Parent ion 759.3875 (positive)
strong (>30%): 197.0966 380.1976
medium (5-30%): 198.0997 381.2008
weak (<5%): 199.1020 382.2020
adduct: [2M+H]+
formula: C22H25N3O3
fragments: 380.1976 C22H26N3O3+; 197.0966 C14H13O+
smiles: COc1ccccc1C(NC(=O)N1CCN(C2CC2)C(=O)C1)c1ccccc1
name: 4-cyclopropyl-N-[(2-methoxyphenyl)(phenyl)methyl]-3-oxopiperazine-1-carboxamide
instrument: Bruker timsTOF Pro 2
collision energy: 20 eV
ccs: 270.9
